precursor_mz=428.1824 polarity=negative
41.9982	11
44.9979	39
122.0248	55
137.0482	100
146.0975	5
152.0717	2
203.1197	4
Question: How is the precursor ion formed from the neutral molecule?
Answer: [M+HCOO]-
Question: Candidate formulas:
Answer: C13H26F5N3O4 (-0.4 ppm), C18H29ClF3NO2 (+0.8 ppm), C21H25N3O4 (-0.8 ppm), C15H31Cl2N5O2 (-3.3 ppm), C24H24F3N (-4.9 ppm); 34 CHNOPSFCl formulas within 5 ppm
Question: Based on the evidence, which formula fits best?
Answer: C21H25N3O4
Question: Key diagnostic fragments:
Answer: 41.9982 = cyanate
Question: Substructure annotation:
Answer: lactam, methoxy, urea, benzene ring
Question: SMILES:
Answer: COc1ccc(NC(=O)NCC2CC(=O)N(c3ccc(C)cc3)C2)cc1OC
Question: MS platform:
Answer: Orbitrap ID-X
Question: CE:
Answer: 60% (normalized)
